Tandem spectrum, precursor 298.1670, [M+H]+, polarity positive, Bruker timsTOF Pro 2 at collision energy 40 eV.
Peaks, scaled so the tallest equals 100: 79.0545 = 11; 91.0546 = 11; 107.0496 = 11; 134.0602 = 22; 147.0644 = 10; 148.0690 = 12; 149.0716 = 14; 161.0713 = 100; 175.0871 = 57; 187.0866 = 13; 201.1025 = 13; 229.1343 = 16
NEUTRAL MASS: 297.1590
PRECURSOR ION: C16H20N5O+
FRAGMENTS: 229.1343 C14H17N2O+; 201.1025 C12H13N2O+; 187.0866 C11H11N2O+; 175.0871 C10H11N2O+; 161.0713 C9H9N2O+; 149.0716 C8H9N2O+; 134.0602 C8H8NO+; 79.0545 C6H7+
FORMULA: C16H19N5O
RDBE: 10
GROUPS: benzene ring, piperidine
SMILES: Cc1ccc2oc(N3CCC(Cn4ccnn4)CC3)nc2c1
